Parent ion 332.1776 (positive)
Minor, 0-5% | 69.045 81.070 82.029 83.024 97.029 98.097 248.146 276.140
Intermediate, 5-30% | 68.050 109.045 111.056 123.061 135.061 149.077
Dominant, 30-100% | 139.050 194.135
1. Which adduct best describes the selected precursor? [M+H]+
2. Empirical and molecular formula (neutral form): C18H22FN3O2
3. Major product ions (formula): 194.135 C12H17FN+; 149.077 C10H10F+; 139.050 C6H7N2O2+; 135.061 C9H8F+; 123.061 C8H8F+; 111.056 C5H7N2O+; 109.045 C7H6F+; 68.050 C4H6N+
4. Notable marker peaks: 109.045 = fluorobenzyl
5. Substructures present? amide; benzene ring; aryl fluoride
6. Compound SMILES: Cc1noc(CCC(=O)N2CCCC(c3ccc(F)cc3)CC2)n1
7. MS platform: Bruker timsTOF Pro 2
8. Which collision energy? 40 eV
9. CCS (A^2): 177.8
